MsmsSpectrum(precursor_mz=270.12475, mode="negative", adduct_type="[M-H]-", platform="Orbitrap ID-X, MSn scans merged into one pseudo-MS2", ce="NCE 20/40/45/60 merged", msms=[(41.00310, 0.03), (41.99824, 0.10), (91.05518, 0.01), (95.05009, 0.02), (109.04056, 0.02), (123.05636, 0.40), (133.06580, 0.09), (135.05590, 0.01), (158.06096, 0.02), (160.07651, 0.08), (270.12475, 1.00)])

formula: C15H17N3O2
smiles: Cc1ccc(C(=O)N2CCC(c3cc(O)[nH]n3)C2)cc1
